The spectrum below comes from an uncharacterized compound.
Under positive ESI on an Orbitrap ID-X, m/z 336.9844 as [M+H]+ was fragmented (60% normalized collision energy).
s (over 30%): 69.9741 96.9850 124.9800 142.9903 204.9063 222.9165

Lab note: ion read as [M+H]+, so M = 336.9844 - 1.0073 = 335.9771 Da.
Allowing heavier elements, C10H13BrN2O4S fits at -2.4 ppm (RDBE 5).
How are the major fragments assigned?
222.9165 C4H4BrN2O2S+, loss of C6H10O2
204.9063 C4H2BrN2OS+, loss of C6H12O3
124.9800 C4HN2OS+, loss of C6H13BrO3
What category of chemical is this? Azoles / Thiazoles
Final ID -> COC(=O)c1nc(NC(=O)OC(C)(C)C)sc1Br | C10H13BrN2O4S
